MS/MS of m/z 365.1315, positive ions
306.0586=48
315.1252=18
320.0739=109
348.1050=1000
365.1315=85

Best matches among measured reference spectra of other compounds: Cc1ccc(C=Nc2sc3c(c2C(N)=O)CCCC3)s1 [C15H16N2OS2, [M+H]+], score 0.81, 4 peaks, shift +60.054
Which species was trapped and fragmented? [M+H]+
Anyone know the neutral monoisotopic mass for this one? 364.1245
Which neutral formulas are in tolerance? C20H22ClFO3 (+0.2 ppm), C19H22FO4P (+0.7 ppm), C21H20N2O2S (-0.9 ppm), C14H22F5O3P (+4.3 ppm); 52 CHNOPSFCl formulas within 5 ppm
What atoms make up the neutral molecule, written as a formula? C21H20N2O2S
Peak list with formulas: 348.1050 C21H18NO2S+, 320.0739 C19H14NO2S+, 306.0586 C18H12NO2S+
What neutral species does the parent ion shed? H3N (ammonia) to 348.1050
Any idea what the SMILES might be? Oc1cc(C)c2[nH]c(=O)c3sccc3c2c1-c1ccc(C(C)CN)cc1
Which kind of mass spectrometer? Orbitrap ID-X
Energy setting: 20% (normalized)
